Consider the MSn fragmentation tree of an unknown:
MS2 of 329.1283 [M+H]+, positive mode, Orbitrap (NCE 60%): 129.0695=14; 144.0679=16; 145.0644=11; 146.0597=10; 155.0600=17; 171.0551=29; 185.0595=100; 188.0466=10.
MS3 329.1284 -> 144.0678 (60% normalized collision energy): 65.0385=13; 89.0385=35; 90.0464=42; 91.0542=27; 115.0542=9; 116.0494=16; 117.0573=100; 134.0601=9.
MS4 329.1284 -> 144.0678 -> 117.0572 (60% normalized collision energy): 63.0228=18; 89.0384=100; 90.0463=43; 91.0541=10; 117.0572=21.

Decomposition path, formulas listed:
C21H17N2O2+ -(C12H9O2)-> C9H8N2+ -(CHN)-> C8H7N+
{"formula": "C21H16N2O2", "smiles": "COc1cc2ccccc2cc1C(=O)Nc1cccc2ncccc12"}
